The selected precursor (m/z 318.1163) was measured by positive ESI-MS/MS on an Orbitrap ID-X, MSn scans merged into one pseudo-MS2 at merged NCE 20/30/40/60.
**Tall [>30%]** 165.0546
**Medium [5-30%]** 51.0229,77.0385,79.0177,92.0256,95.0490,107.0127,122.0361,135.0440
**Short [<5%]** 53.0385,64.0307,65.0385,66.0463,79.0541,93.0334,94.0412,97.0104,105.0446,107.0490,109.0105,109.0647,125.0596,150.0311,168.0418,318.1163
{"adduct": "[M+H]+", "formula": "C17H19NO3S", "precursor_ion": "C17H20NO3S+", "fragments": "165.0546 C9H9O3+; 135.0440 C8H7O2+; 122.0361 C7H6O2+; 95.0490 C6H7O+; 92.0256 C6H4O+; 79.0177 C5H3O+; 77.0385 C6H5+; 51.0229 C4H3+", "groups": "amide, methoxy, benzene ring, thiophene", "smiles": "COc1ccc(C(=O)NCC2(c3ccsc3)CC2)c(OC)c1"}
